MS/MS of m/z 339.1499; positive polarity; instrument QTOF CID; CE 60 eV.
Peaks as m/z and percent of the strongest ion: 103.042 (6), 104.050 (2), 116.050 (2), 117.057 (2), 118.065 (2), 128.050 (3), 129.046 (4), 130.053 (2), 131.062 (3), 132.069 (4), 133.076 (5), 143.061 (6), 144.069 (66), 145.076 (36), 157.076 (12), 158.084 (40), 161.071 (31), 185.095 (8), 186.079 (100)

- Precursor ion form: [M+H]+
- Elemental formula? C15H22N4O3S
- Which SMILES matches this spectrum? CCNC(=O)CCc1nc2cc(S(=O)(=O)N(C)C)ccc2n1C
